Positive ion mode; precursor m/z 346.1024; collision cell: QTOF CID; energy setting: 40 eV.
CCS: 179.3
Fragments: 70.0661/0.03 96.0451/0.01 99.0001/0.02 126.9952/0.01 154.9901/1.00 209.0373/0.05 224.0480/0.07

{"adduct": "[M+H]+", "candidate_formulas": "C16H18ClF2NO3 (+2.3 ppm), C15H18F2NO4P (+2.8 ppm), C14H20ClF4NS (+2.9 ppm), C16H21ClFNO2S (-4.2 ppm), C10H21Cl2N5O4 (-5.6 ppm); 81 CHNOPSFCl formulas within 10 ppm", "formula": "C16H18ClF2NO3", "smiles": "O=C(c1ccc(OC2CCC2)cc1Cl)N1CCC(OC(F)F)C1"}
